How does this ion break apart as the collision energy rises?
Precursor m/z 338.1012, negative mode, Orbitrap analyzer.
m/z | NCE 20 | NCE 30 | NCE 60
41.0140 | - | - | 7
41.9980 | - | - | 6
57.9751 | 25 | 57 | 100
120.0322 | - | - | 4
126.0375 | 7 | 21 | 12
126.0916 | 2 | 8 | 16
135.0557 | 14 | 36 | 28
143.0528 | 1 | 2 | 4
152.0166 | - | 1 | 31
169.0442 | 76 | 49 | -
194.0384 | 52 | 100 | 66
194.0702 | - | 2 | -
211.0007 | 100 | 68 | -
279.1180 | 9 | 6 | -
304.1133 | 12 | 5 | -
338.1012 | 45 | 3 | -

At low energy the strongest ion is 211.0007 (C8H7N2OS2-), but at high energy 57.9751 (CNS-) outgrows it.
What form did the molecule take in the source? [M-H]-. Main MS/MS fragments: 211.0007 C8H7N2OS2-, 169.0442 C7H9N2OS-, 152.0166 C7H6NOS-, 126.0916 C7H12NO-, 126.0375 C6H8NS-, 57.9751 CNS-. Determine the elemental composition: C15H21N3O2S2. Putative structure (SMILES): Cc1sc(NC(=S)NC(=O)C2CCCCC2)c(C(N)=O)c1C.
